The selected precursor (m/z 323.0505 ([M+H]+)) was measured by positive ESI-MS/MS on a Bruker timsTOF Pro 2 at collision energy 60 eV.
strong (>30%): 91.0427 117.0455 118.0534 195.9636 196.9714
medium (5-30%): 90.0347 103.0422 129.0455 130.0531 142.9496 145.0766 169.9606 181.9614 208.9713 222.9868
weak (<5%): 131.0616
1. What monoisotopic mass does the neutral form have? 322.0429
2. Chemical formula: C13H15BrN4O
3. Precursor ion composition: C13H16BrN4O+
4. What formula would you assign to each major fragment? 131.0616 C8H7N2+, 130.0531 C8H6N2+, 129.0455 C8H5N2+
5. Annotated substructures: alcohol; pyridine; aryl bromide
6. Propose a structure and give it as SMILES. OC1(CCn2cc(-c3cncc(Br)c3)nn2)CCC1
